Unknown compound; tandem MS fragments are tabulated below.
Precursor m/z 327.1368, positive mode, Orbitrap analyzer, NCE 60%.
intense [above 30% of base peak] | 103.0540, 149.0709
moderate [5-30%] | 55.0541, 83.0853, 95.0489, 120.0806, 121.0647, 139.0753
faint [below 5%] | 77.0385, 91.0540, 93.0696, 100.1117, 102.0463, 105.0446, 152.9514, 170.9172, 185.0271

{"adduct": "[M+H]+", "fragments": "121.0647 C8H9O+; 103.0540 C8H7+; 95.0489 C6H7O+; 83.0853 C6H11+; 55.0541 C4H7+", "diagnostic_ions": "77.0385 = phenyl", "formula": "C15H22N2O4S", "rdbe": "6", "name": "Hydroxyhexamide", "smiles": "CC(O)c1ccc(S(=O)(=O)NC(=O)NC2CCCCC2)cc1"}
